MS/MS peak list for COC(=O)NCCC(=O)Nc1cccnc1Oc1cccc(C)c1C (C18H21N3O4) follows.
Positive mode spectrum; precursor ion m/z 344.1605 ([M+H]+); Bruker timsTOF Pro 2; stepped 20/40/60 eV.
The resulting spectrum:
MZ: 81.046; rel: 42
MZ: 88.040; rel: 242
MZ: 98.024; rel: 34
MZ: 105.070; rel: 37
MZ: 130.050; rel: 150
MZ: 215.118; rel: 1000
MZ: 251.119; rel: 28
MZ: 312.136; rel: 22
MZ: 344.161; rel: 143
Collision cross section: 181.9
